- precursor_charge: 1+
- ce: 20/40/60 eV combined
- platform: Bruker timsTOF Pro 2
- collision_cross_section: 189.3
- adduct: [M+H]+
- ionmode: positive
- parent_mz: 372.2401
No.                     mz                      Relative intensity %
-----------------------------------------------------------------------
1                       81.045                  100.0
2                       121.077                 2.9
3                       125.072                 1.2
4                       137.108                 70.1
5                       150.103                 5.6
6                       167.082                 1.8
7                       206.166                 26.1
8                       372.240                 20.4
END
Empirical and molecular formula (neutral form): C20H29N5O2. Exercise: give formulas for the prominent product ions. 206.166 C12H20N3+; 137.108 C8H13N2+; 81.045 C4H5N2+. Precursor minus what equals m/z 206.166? C8H10N2O2. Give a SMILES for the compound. N1(Cc2cnn(C(C)(C)C)c2)CCC(Oc2ccnc(CNC(C)=O)c2)C1.
